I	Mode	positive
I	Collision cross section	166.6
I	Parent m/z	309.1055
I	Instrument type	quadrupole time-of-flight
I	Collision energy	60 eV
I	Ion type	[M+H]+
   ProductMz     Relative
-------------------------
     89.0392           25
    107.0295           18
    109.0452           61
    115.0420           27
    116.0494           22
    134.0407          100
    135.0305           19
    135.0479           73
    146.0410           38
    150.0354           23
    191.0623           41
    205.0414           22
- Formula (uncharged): C15H14F2N2O3
- Translate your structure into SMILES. O=C(Nc1nc(-c2ccccc2F)co1)C1(F)CCOCC1
